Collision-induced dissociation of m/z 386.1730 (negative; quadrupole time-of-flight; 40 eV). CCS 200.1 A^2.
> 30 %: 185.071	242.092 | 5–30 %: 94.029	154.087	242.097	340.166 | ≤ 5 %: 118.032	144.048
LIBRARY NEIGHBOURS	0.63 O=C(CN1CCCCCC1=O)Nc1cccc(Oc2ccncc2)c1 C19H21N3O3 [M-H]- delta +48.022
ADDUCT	[M+HCOO]-
NEUTRAL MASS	341.1739
FORMULA	C19H23N3O3
PRECURSOR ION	C20H24N3O5-
FRAGMENTS	340.166 C19H22N3O3-; 242.092 C13H12N3O2-; 185.071 C11H9N2O-; 154.087 C8H12NO2-; 94.029 C5H4NO-
NEUTRAL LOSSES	CH2O2 (formic acid from the adduct) to 340.166
RDBE	10
SMILES	CC(C)(C)CC(=O)NCC(=O)Nc1cccc(Oc2ccncc2)c1
